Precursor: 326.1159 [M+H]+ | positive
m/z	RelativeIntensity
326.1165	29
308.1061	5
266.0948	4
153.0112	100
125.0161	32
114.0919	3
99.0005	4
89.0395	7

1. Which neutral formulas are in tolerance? C16H20ClNO4 (+1.7 ppm), C12H13F2N7O2 (-3.9 ppm), C13H17FN5O2P (-5.4 ppm), C14H17ClFN5O (-6.0 ppm), C7H16F5N7S (-6.7 ppm); 56 CHNOPSFCl formulas within 10 ppm
2. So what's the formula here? C16H20ClNO4
3. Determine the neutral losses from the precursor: H2O (water) to 308.1061; C2H4O2 (acetic acid) to 266.0948
4. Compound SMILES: Cc1ccc(C(=O)N(CCC(=O)O)CC2CCCO2)c(Cl)c1
5. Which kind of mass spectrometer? Bruker timsTOF Pro 2
6. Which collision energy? stepped 20/40/60 eV
7. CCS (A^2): 170.5
